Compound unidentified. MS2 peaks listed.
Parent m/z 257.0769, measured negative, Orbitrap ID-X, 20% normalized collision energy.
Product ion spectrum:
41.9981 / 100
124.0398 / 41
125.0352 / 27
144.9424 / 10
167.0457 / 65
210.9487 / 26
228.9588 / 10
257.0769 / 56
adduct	[M-H]-
formula	C10H14N2O6
np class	Carbohydrates; Nucleosides
name	5-Methyluridine
smiles	Cc1cn(C2OC(CO)C(O)C2O)c(=O)[nH]c1=O
reported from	Ctenodiscus crispatus
